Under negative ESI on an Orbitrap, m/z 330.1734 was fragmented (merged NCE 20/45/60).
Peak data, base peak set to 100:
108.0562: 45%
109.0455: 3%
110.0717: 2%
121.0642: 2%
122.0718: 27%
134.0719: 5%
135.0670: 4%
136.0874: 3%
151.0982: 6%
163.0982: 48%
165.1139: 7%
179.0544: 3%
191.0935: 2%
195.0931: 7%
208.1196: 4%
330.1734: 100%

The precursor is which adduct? [M-H]-. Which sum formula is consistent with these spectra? C17H22FN5O. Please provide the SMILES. Cc1nc(C2CCN(CC(=O)NCc3ccc(C)c(F)c3)C2)n[nH]1.
